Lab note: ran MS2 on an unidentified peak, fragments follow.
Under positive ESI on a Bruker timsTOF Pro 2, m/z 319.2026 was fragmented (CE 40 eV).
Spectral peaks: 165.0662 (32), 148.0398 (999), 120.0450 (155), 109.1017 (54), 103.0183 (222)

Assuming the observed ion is [M+H]+, M is 319.2026 - 1.0073 = 318.1953 Da.
For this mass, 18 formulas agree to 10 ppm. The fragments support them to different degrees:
C16H31O4P -2.1 ppm, 4%
C18H26N2O3 +3.1 ppm, 100%
C18H26F4 -5.5 ppm, 4%
C13H27ClN6O +5.8 ppm, 6%
C23H26O -9.6 ppm, 19%
Since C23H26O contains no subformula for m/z 148.0398, and C18H26N2O3 yields C8H6NO2+, the latter is preferred.
C18H26N2O3 accounts for the largest share of fragment intensity and is selected (+3.1 ppm, RDBE 7).
Formulas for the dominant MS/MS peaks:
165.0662 C8H9N2O2+, loss of C10H18O
148.0398 C8H6NO2+, loss of C10H21NO
120.0450 C7H6NO+, loss of C11H21NO2
109.1017 C8H13+, loss of C10H14N2O3
103.0183 C7H3O+, loss of C11H24N2O2
Annotation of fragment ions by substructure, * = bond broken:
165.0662 *NC(=O)c1ccc(C(N)=O)cc1
148.0398 *C(=O)c1ccc(C(N)=O)cc1
120.0450 *c1ccc(C(N)=O)cc1
109.1017 *C1CC(*)C1(CC)CC
Confirmed: c1cc(C(N)=O)ccc1C(=O)NC1CC(OCC)C1(CC)CC (C18H26N2O3).
